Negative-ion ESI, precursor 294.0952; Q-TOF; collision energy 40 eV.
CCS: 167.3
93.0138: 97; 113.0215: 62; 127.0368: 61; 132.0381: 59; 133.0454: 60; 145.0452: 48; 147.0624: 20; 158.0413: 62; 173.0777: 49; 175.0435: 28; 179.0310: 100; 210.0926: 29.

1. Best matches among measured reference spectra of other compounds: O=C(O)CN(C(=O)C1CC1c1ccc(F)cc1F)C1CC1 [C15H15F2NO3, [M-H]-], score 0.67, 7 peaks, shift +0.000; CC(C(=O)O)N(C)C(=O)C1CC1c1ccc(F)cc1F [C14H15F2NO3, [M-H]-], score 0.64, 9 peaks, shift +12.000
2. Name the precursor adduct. [M-H]-
3. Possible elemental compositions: C10H13N7O4 (-1.4 ppm), C15H15F2NO3 (+1.6 ppm), C9H17N3O8 (+3.1 ppm), C21H13NO (+9.4 ppm), C12H19F2NO3S (-9.8 ppm); 32 CHNOPSFCl formulas within 10 ppm
4. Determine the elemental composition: C15H15F2NO3
5. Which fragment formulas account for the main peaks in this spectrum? 210.0926 C14H12NO-; 179.0310 C10H5F2O-; 145.0452 C10H6F-; 133.0454 C9H6F-; 132.0381 C9H5F-; 127.0368 C7H5F2-; 113.0215 C6H3F2-; 93.0138 C6H2F-
6. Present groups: carboxylic acid, amide, benzene ring, aryl fluoride
7. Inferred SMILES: O=C(O)CN(C(=O)C1CC1c1cc(F)ccc1F)C1CC1
